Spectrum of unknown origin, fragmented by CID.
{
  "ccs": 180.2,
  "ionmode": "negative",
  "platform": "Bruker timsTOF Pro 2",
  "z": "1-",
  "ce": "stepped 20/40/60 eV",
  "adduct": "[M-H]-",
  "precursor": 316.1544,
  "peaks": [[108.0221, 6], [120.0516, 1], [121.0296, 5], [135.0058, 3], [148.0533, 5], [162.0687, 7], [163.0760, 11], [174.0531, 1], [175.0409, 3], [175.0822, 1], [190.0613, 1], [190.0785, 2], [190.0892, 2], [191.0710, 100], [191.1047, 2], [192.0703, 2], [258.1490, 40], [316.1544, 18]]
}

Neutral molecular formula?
C18H23NO4
Identify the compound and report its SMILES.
CC1(C)CC(=O)Oc2ccc(OCC(=O)NC3CCCC3)cc21
